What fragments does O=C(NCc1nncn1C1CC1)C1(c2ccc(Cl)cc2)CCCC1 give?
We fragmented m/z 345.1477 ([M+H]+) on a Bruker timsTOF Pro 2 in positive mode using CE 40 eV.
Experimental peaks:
Big peaks (> 30 %): m/z 125.016 [C7H6Cl+],139.098 [C6H11N4+],179.063 [C11H12Cl+],110.072 [C5H8N3+]
Mid-size peaks (5–30 %): m/z 198.023,122.072 [C6H8N3+],119.037
Small peaks (≤ 5 %): m/z 120.044,67.054 [C5H7+],97.051 [C3H5N4+],70.040 [C2H4N3+]
Ion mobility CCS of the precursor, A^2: 182.6
